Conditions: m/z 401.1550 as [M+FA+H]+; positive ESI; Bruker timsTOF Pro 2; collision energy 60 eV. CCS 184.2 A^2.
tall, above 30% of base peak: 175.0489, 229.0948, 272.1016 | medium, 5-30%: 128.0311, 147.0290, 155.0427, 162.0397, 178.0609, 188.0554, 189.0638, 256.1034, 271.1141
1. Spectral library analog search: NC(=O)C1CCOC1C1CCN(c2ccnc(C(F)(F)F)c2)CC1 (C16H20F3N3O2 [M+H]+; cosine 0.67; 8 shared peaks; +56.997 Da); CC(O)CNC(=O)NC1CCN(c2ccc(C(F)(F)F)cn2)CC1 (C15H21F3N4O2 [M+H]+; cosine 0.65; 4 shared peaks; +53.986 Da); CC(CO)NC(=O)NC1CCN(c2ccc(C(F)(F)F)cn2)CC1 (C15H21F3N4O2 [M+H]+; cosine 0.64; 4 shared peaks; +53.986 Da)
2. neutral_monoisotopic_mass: 354.1416
3. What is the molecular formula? C15H17F3N6O
4. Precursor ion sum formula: C16H20F3N6O3+
5. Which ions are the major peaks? 229.0948 C11H12F3N2+; 189.0638 C8H8F3N2+; 175.0489 C7H6F3N2+; 128.0311 C6H4F2N+
6. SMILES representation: NC(=O)c1ncn(C2CCN(c3ccnc(C(F)(F)F)c3)CC2)c1N
